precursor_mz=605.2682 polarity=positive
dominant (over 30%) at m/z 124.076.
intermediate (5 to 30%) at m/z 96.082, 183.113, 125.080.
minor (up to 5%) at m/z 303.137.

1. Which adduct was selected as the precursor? [2M+H]+
2. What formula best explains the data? C13H22N2O4S
3. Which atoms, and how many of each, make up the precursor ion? C26H45N4O8S2+
4. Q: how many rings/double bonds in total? 4
5. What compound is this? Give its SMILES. CC(C)(C)S(=O)(=O)CC(=O)NC1CC(=O)N(C2CC2)C1
6. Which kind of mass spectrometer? Bruker timsTOF Pro 2
7. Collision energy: 60 eV
8. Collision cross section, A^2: 225.5
